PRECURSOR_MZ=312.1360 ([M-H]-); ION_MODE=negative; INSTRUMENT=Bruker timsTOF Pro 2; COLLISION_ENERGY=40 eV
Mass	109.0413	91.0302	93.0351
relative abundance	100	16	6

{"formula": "C17H19N3O3", "smiles": "O=C(NC1CC(=O)N(CCOc2ccccc2)C1)c1ccc[nH]1", "name": "N-[5-oxo-1-(2-phenoxyethyl)pyrrolidin-3-yl]-1H-pyrrole-2-carboxamide"}
